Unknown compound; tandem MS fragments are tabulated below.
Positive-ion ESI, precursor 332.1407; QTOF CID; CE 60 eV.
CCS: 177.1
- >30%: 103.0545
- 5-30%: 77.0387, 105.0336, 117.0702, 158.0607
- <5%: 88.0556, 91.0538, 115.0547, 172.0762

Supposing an [M+H]+ ion, M works out to 332.1407 - 1.0073 = 331.1334 Da.
Mass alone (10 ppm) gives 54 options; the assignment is C17H18FN3O3, error +0.6 ppm, RDBE 10.
Which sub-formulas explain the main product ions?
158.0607 C7H9FNO2+, loss of C10H10N2O
77.0387 C6H5+, loss of C11H14FN3O3; phenyl
Possible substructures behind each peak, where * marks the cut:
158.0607 *CC(=O)N1CC(F)CC1C(*)=O
77.0387 *c1ccccc1
Thus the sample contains (2S,4R)-4-fluoro-1-[3-(5-phenyl-1,3-oxazol-2-yl)propanoyl]pyrrolidine-2-carboxamide (C17H18FN3O3), drawn as NC(=O)C1CC(F)CN1C(=O)CCc1ncc(-c2ccccc2)o1.
